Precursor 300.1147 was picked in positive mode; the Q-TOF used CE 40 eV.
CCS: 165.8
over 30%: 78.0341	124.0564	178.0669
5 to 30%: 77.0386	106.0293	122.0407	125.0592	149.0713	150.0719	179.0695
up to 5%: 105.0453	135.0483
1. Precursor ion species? [M+H]+
2. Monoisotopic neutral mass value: 299.1070
3. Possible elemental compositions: C16H14FN3O2 (+1.4 ppm), C16H17N3OS (-6.1 ppm), C9H19F2N5S2 (+8.1 ppm), C12H20ClF2NO3 (-8.5 ppm); 33 CHNOPSFCl formulas within 10 ppm
4. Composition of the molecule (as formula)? C16H14FN3O2
5. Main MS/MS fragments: 178.0669 C10H9FNO+, 150.0719 C9H9FN+, 149.0713 C8H9N2O+, 124.0564 C7H7FN+, 122.0407 C7H5FN+, 105.0453 C6H5N2+, 78.0341 C5H4N+, 77.0386 C6H5+
6. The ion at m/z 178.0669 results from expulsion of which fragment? C6H6N2O
7. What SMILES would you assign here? O=C(NC1CCN(c2ccccc2F)C1=O)c1ccccn1
8. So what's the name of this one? N-[1-(2-fluorophenyl)-2-oxopyrrolidin-3-yl]pyridine-2-carboxamide
